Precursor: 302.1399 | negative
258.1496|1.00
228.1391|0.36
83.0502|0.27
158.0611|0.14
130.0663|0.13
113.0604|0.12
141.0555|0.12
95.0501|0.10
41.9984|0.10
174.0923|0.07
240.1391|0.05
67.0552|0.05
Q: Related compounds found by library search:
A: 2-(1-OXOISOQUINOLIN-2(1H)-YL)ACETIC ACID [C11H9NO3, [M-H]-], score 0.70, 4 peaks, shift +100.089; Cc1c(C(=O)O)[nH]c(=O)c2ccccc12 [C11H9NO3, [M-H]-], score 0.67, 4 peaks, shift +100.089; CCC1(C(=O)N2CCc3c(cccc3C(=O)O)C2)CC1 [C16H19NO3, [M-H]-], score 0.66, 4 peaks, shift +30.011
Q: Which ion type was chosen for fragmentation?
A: [M-H]-
Q: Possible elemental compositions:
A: C8H23FN5O4P (0.0 ppm), C17H21NO4 (+0.4 ppm), C18H17N5 (-4.0 ppm), C12H21F4NO3 (+4.7 ppm); 13 CHNOPSFCl formulas within 5 ppm
Q: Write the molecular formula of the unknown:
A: C17H21NO4
Q: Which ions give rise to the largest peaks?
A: 258.1496 C16H20NO2-; 228.1391 C15H18NO-; 158.0611 C10H8NO-; 141.0555 C7H9O3-; 130.0663 C9H8N-; 113.0604 C6H9O2-; 95.0501 C6H7O-; 83.0502 C5H7O-
Q: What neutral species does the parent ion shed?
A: CO2 (carbon dioxide) to 258.1496
Q: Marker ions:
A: 41.9984 = cyanate
Q: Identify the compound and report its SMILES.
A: O=C(O)C1c2ccccc2CCN1C(=O)CCC1CCCO1
Q: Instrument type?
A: Orbitrap ID-X, MSn scans merged into one pseudo-MS2
Q: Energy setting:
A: NCE 15/20/40/60 merged
